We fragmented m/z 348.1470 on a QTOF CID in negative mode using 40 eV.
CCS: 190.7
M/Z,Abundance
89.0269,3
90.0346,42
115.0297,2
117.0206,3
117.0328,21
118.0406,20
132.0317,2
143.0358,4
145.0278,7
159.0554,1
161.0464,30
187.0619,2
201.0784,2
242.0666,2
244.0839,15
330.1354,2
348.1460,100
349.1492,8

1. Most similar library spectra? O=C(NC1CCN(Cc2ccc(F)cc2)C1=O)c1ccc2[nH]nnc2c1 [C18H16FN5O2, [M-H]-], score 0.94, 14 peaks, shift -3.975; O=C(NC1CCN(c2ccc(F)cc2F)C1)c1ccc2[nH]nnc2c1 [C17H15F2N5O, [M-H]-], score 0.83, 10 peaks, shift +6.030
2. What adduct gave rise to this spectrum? [M-H]-
3. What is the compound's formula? C19H19N5O2
4. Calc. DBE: 13
5. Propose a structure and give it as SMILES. Cc1ccc(CN2CCC(NC(=O)c3ccc4[nH]nnc4c3)C2=O)cc1
